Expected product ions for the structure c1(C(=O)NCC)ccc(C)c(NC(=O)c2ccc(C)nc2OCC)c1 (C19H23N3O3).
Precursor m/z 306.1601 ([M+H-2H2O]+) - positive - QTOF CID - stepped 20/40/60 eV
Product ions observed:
84.0831   75; 91.0561   98 [C7H7+]; 120.0818   100 [C8H10N+]; 238.1199   87
Collision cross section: 167.5
